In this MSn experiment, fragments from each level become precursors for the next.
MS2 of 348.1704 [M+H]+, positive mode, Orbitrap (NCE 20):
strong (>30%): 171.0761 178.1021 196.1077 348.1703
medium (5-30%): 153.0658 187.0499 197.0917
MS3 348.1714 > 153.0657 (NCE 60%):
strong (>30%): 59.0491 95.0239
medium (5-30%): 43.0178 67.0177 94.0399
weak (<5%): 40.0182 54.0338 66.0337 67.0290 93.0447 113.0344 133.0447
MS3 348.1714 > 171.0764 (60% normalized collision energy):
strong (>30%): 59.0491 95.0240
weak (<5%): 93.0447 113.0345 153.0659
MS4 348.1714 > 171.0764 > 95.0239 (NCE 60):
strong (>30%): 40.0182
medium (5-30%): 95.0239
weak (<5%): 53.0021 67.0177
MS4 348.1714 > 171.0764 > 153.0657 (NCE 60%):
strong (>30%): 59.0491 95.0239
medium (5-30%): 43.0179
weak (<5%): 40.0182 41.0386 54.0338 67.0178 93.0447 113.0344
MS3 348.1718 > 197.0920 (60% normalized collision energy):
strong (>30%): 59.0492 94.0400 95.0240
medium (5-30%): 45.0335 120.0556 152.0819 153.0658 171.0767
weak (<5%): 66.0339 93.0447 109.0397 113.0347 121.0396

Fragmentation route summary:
C18H23FN3O3+ -(C11H14FNO)-> C7H9N2O2+
C18H23FN3O3+ -(C9H10FN)-> C9H13N2O3+
formula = C18H22FN3O3
smiles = C1CN(C(=O)c2ccn(CCOC)n2)C(C)C(c2cccc(F)c2)O1
